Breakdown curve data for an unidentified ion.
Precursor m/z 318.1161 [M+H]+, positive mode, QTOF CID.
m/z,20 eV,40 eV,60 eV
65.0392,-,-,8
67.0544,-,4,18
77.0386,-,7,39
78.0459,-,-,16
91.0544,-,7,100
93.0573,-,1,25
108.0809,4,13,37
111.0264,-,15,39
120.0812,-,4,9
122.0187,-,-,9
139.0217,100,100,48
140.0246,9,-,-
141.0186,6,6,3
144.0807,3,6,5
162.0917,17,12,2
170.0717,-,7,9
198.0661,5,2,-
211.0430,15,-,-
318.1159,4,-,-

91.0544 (C7H7+) becomes the base peak at high energy, while 139.0217 (C7H7OS+) holds that role at low energy.
- Label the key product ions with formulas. 211.0430 C10H11O3S+; 162.0917 C10H12NO+; 139.0217 C7H7OS+; 111.0264 C6H7S+; 108.0809 C7H10N+; 93.0573 C6H7N+; 91.0544 C7H7+; 78.0459 C6H6+
- Chemical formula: C17H19NO3S
- Top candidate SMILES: Cc1ccc(S(=O)(=O)CCC(=O)Nc2ccccc2C)cc1
